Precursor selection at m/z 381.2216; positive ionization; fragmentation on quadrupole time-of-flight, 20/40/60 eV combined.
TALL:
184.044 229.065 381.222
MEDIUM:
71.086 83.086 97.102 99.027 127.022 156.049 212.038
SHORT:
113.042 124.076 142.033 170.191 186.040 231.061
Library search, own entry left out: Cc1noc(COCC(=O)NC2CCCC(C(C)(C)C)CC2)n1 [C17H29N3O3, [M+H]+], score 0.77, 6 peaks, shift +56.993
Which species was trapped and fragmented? [M+H]+
Top-ranked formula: C20H32N2O3S
Connectivity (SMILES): CCC(C)(C)C1CCC(NC(=O)CN2C(=O)CC3(CCSC3)C2=O)CC1
Compound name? 2-{6,8-dioxo-2-thia-7-azaspiro[4.4]nonan-7-yl}-N-[4-(2-methylbutan-2-yl)cyclohexyl]acetamide
